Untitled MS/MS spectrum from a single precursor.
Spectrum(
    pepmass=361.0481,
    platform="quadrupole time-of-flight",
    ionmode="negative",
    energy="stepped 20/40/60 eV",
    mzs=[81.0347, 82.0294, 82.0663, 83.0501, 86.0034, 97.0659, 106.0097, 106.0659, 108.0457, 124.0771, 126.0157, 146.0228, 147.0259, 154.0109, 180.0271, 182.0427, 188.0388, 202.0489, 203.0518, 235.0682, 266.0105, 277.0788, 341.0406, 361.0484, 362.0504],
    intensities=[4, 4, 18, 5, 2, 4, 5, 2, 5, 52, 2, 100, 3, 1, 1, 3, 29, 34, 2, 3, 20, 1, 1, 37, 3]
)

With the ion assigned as [M-H]-, the free molecule has mass 361.0481 + 1.0073 = 362.0554.
Formula: C14H13F3N2O4S, +1.6 ppm, RDBE 8 (one of 159 candidates at 10 ppm).
So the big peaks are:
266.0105 C9H7F3NO3S-, loss of C5H5NO
202.0489 C9H7F3NO-, loss of C5H5NO3S
188.0388 C7H10NO3S-, loss of C7H2F3NO
182.0427 C9H6F2NO-, loss of C5H6FNO3S
146.0228 C6H3F3N-, loss of C8H9NO4S
106.0097 C6HFN-, loss of C8H11F2NO4S
82.0294 C4H4NO-, loss of C10H8F3NO3S
81.0347 C5H5O-, loss of C9H7F3N2O3S
Which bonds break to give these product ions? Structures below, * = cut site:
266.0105 *S(=O)(=O)C(C)C(=O)Nc1ccc(F)c(F)c1F
202.0489 *C(C)C(=O)Nc1ccc(F)c(F)c1F
188.0388 *C(C)S(=O)(=O)Cc1cc(C)on1
146.0228 *Nc1ccc(F)c(F)c1F
The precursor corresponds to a C14H13F3N2O4S species with structure Cc1cc(CS(=O)(=O)C(C)C(=O)Nc2ccc(F)c(F)c2F)no1.
